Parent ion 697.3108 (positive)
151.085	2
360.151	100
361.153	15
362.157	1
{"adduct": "[2M+Na]+", "neutral_mass": "337.1602", "formula": "C17H21F2N3O2", "smiles": "CNC(=O)C1CCCN1C(=O)NC(c1cc(F)ccc1F)C1CC1", "name": "N1-[cyclopropyl(2,5-difluorophenyl)methyl]-N2-methylpyrrolidine-1,2-dicarboxamide", "instrument": "Bruker timsTOF Pro 2", "collision_energy": "20/40/60 eV combined", "ccs": "248.8"}
